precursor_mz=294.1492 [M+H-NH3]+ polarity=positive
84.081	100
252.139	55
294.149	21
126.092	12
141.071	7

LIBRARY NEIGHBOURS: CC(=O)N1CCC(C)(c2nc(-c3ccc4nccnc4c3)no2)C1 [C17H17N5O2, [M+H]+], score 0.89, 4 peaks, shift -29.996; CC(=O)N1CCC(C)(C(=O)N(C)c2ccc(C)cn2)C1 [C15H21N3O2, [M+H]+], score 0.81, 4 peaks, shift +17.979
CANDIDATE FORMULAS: C19H22N2O2 (+1.1 ppm), C17H27O3P (-4.2 ppm), C9H23FN8OS (-4.8 ppm); 26 CHNOPSFCl formulas within 10 ppm
FORMULA: C19H22N2O2
FRAGMENTS: 252.139 C17H18NO+, 126.092 C7H12NO+, 84.081 C5H10N+
DIAGNOSTIC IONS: 84.081 = tetrahydropyridinium (piperidine type)
GROUPS: amide, benzene ring, piperidine
SMILES: NC(=O)CC1CCCCN1C(=O)Cc1cccc2ccccc12
INSTRUMENT: Bruker timsTOF Pro 2
COLLISION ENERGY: 20 eV
CCS: 164.6
